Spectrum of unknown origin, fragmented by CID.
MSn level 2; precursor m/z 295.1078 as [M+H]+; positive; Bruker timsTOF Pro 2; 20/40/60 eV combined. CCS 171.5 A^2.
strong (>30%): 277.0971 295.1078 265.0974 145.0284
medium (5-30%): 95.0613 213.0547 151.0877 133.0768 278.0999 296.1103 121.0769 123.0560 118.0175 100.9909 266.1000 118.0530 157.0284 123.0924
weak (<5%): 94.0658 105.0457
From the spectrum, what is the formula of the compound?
C12H15ClN6O
Deduced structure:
Cn1cc(C2OCCC2Nc2ncnc(N)c2Cl)cn1
